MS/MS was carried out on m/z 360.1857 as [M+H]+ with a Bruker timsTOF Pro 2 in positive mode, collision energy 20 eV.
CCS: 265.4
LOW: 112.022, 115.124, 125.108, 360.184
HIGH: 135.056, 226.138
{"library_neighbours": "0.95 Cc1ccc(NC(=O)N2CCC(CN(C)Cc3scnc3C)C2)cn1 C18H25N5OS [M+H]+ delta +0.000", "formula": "C18H25N5OS", "name": "3-({methyl[(4-methyl-1,3-thiazol-5-yl)methyl]amino}methyl)-N-(2-methylpyridin-4-yl)pyrrolidine-1-carboxamide", "smiles": "O=C(Nc1ccnc(C)c1)N1CCC(CN(C)Cc2scnc2C)C1"}
